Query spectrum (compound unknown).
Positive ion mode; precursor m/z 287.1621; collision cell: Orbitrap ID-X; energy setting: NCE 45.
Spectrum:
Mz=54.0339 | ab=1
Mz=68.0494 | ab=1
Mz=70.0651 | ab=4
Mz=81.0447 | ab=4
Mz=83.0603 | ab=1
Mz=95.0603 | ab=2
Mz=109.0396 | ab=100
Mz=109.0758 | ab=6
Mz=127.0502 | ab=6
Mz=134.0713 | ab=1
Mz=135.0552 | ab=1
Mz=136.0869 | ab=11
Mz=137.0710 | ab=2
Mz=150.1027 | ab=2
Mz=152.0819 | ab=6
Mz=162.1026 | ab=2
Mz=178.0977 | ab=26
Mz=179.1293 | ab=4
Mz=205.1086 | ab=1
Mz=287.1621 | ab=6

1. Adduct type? [M+H]+
2. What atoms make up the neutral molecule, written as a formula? C14H18N6O
3. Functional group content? amide; aniline nitrogen; piperazine; imidazole; pyrimidine
4. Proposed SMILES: Cc1nccc(N2CCN(C(=O)c3cncn3C)CC2)n1
